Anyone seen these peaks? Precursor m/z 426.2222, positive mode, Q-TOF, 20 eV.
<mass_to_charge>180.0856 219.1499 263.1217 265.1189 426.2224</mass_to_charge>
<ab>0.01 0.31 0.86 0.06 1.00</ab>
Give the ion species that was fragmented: [M+H]+
Elemental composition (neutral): C24H31N3O2S
Fragment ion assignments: 263.1217 C14H19N2OS+; 219.1499 C13H19N2O+
Double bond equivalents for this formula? 11
Translate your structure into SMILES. Cc1cc(C)c(NC(=O)CN(C)CC(=O)N2CCC(C)Sc3ccccc32)c(C)c1
